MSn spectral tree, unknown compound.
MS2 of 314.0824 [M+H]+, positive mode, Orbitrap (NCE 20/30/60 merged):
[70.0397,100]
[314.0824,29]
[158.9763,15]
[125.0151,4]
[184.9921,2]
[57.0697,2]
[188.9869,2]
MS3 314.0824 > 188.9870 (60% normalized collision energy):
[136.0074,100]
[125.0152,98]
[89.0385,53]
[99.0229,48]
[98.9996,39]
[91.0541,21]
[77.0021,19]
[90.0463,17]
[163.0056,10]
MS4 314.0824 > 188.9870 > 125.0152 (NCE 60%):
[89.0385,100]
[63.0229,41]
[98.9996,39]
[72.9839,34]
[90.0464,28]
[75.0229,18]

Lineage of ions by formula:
C14H18Cl2N3O+ -(C6H11N3)-> C8H7Cl2O+
1. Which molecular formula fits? C14H17Cl2N3O
2. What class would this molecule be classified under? Halobenzenes
3. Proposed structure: CCCCC(O)(Cn1cncn1)c1ccc(Cl)cc1Cl
4. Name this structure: Hexaconazole
